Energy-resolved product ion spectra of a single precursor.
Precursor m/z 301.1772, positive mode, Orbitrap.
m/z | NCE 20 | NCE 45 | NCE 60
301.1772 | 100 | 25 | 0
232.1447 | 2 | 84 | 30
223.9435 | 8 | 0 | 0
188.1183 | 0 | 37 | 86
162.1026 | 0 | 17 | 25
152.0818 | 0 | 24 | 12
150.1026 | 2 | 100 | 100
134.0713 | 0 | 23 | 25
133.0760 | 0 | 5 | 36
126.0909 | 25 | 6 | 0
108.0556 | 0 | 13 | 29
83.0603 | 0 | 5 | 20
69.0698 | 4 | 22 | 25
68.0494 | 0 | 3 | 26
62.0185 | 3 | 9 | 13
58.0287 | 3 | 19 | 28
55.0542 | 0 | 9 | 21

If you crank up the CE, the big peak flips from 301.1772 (C15H21N6O+) to 150.1026 (C8H12N3+).
Question: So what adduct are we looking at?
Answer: [M+H]+
Question: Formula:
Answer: C15H20N6O
Question: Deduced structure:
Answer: Cc1cc(NCC2CCC(c3ncn[nH]3)O2)nc(C2CC2)n1
